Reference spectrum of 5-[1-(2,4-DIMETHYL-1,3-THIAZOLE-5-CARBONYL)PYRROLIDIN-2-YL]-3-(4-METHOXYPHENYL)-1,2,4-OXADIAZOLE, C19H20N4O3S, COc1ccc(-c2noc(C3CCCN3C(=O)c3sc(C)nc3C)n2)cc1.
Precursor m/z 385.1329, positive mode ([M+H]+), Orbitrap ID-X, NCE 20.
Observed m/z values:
#m/z,интенсивность [%]
140.0164,100
209.0745,58
229.0975,9
237.0695,7
385.1331,28
